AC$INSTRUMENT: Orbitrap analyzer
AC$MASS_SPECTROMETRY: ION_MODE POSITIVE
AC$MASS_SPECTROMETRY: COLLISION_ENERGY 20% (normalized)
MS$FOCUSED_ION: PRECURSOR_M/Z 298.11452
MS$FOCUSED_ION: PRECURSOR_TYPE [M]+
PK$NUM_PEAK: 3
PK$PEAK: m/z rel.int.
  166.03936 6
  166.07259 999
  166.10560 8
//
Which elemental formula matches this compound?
C11H16N5O5+
Which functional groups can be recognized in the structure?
alcohol; imidazole; pyrimidine
Structure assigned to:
2-amino-9-[(2R,3R,4S,5R)-3,4-dihydroxy-5-(hydroxymethyl)oxolan-2-yl]-7-methyl-6-oxo-1H-purin-7-ium-1-ide
Putative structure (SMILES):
n1c(N)[nH]c2c(c1=O)n(C)c[n+]2C1OC(CO)C(O)C1O
